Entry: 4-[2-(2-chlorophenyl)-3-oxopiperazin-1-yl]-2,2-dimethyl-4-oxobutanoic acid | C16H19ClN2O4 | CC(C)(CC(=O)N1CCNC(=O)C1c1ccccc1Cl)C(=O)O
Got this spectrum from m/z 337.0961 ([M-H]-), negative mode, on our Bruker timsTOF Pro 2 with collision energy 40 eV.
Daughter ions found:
127.0398 1.00 C6H7O3-,
83.0506 0.86 C5H7O-,
126.0558 0.21 C6H8NO2-,
209.0500 0.03 C10H10ClN2O-
Collision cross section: 175.1
